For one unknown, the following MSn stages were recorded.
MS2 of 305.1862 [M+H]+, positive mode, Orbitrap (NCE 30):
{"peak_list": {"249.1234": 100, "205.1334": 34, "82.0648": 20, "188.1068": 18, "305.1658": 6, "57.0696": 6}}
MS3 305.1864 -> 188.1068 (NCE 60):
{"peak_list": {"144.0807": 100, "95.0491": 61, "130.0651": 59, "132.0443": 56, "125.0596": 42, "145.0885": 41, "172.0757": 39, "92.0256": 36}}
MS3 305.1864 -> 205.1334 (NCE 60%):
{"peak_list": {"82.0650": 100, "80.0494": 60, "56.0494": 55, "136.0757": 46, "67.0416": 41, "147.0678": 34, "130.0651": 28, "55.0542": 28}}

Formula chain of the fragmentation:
C17H25N2O3+ -(C5H11NO2)-> C12H14NO+
C17H25N2O3+ -(C5H8O2)-> C12H17N2O+
1. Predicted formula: C17H24N2O3
2. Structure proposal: COc1cccc(N2CC3CC2CN3C(=O)OC(C)(C)C)c1
